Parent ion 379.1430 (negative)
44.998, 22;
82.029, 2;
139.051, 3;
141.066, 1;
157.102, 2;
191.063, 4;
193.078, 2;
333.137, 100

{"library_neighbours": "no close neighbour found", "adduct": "[M+HCOO]-", "candidate_formulas": "C18H23ClN2O2 (0.0 ppm), C11H23ClN8S (-2.1 ppm), C12H18N10S (+3.4 ppm), C15H24ClFN2O3 (-3.4 ppm), C13H23ClF4N2O (+3.9 ppm); 26 CHNOPSFCl formulas within 5 ppm", "formula": "C18H23ClN2O2", "fragments": "333.137 C18H22ClN2O2-, 191.063 C12H12Cl-, 139.051 C6H7N2O2-", "neutral_losses": "CH2O2 (formic acid from the adduct) to 333.137", "rdbe": "8", "smiles": "O=C1CCC(C(=O)NCC2(c3ccc(Cl)cc3)CCCCC2)N1", "instrument": "Orbitrap ID-X", "collision_energy": "stepped or merged NCE 15/20/60"}
